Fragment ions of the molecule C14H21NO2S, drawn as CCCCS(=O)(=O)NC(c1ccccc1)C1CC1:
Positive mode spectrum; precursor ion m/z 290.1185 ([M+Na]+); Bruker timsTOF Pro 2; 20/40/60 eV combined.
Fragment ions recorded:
91.055(92%) (C7H7+)
115.056(8%)
116.063(15%) (C9H8+)
127.053(2%)
128.064(2%)
129.068(5%)
129.070(5%)
129.074(3%)
131.086(100%) (C10H11+)
160.040(5%) (C4H11NNaO2S+)
290.117(85%)
CCS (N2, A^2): 169.2
